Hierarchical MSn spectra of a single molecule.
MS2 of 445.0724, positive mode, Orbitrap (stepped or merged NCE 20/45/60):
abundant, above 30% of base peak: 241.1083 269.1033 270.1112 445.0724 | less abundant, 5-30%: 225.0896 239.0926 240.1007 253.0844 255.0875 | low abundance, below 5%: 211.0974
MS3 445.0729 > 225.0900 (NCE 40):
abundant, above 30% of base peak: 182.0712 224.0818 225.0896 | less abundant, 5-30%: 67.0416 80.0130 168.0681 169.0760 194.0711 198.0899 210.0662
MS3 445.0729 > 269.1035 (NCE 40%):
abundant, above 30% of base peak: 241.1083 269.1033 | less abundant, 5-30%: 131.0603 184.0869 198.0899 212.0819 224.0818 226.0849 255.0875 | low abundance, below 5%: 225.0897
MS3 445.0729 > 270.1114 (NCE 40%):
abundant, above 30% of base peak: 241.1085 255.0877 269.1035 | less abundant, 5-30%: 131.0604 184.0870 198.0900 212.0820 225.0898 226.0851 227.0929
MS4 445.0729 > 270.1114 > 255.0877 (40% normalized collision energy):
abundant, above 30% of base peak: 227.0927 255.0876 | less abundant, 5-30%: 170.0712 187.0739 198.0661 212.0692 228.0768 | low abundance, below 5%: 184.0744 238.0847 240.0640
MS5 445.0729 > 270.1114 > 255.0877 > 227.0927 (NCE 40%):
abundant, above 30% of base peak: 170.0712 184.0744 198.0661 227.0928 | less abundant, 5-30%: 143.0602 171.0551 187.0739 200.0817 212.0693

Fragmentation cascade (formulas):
C20H18ClN4O4S+ -(C6H5ClO2S)-> C14H13N4O2+
{"adduct": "[M+H]+", "formula": "C20H17ClN4O4S", "smiles": "COc1ccc2nc(-c3ccc(OC)c(NS(=O)(=O)c4ccccc4Cl)c3)cn2n1"}
